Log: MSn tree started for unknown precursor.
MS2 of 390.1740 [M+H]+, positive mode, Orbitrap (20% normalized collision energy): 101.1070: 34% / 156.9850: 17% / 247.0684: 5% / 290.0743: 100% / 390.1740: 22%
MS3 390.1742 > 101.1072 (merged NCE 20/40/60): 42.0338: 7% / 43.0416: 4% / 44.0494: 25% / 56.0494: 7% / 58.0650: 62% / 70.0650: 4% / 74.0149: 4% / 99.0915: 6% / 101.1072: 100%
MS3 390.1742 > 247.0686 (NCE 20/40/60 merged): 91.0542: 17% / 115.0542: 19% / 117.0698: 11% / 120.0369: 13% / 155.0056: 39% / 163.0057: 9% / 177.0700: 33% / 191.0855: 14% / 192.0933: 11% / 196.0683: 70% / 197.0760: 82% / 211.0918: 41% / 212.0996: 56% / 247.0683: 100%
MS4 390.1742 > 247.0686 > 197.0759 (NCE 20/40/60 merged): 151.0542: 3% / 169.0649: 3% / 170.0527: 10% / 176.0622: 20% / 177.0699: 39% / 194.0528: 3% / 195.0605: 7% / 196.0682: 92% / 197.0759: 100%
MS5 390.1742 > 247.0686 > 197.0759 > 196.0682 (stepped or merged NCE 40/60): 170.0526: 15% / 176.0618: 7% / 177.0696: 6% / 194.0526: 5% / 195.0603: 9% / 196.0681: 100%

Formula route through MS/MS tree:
C21H26ClFN3O+ -(C16H13ClFNO)-> C5H13N2+
FORMULA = C21H25ClFN3O
SMILES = Cc1ccc(C(CNC(=O)c2c(F)cccc2Cl)N2CCN(C)CC2)cc1
